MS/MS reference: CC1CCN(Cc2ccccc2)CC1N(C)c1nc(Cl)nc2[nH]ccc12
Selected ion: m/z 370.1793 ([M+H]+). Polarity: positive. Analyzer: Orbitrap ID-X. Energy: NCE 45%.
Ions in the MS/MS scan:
91.0538; I=100
188.1432; I=63
370.1798; I=12
243.1480; I=8
120.0805; I=4
201.1010; I=4
334.2031; I=3
96.0803; I=3
69.0694; I=2
183.0428; I=2
